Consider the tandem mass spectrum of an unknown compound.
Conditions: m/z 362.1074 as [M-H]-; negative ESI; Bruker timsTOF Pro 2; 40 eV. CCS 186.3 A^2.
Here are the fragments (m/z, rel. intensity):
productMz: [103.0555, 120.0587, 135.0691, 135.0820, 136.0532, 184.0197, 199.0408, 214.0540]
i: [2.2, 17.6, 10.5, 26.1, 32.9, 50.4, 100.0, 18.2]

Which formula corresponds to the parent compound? C18H21NO5S
Structure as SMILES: COc1c(C)cc(S(=O)(=O)NC(Cc2ccccc2)C(=O)O)cc1C
